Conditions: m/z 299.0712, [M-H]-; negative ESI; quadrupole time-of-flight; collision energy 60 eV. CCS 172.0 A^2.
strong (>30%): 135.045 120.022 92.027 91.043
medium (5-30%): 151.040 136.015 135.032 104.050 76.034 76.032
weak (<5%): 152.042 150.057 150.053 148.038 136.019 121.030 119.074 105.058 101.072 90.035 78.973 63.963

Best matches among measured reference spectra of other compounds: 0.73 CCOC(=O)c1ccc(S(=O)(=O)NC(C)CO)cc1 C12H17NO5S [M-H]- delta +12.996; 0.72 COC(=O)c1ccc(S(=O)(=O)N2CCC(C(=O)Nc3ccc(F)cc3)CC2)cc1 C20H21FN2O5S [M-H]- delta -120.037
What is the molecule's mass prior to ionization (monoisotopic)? 300.0780
What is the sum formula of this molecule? C12H16N2O5S
Can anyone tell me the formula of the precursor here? C12H15N2O5S-
MS2 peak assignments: 135.045 C8H7O2-; 120.022 C7H4O2-; 92.027 C6H4O-
Predicted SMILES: C(NS(=O)(=O)c1ccc(C(=O)OC)cc1)C(=O)NCC
Name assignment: methyl 4-{[(ethylcarbamoyl)methyl]sulfamoyl}benzoate
